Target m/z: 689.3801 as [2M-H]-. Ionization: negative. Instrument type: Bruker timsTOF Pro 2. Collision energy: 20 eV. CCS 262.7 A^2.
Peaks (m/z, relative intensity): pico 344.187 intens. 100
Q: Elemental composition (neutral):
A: C20H27NO4
